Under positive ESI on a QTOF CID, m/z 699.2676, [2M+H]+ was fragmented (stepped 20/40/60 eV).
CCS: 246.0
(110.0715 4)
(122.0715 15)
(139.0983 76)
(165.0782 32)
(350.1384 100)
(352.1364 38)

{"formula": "C16H20ClN5O2", "smiles": "CC(CNC(=O)NCc1nnc2n1CCC2)Oc1cccc(Cl)c1"}
